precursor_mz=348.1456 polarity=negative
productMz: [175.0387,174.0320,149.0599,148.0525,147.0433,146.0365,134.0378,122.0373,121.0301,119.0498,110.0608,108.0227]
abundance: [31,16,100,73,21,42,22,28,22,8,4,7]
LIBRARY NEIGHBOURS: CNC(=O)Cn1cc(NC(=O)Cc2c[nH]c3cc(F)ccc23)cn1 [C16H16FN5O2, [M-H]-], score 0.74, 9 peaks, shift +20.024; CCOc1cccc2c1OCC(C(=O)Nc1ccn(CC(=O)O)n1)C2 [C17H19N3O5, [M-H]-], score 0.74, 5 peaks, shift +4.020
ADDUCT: [M-H]-
FORMULA: C18H23NO6
FRAGMENTS: 175.0387 C10H7O3-, 149.0599 C9H9O2-, 148.0525 C9H8O2-, 146.0365 C9H6O2-, 122.0373 C7H6O2-
RDBE: 8
SMILES: O1CCN(C(=O)C2COc3c(cccc3OCC)C2)CC1CC(=O)O
NAME: 2-[4-(8-ethoxy-3,4-dihydro-2H-1-benzopyran-3-carbonyl)morpholin-2-yl]acetic acid
INSTRUMENT: Bruker timsTOF Pro 2
COLLISION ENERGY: 60 eV
CCS: 186.6
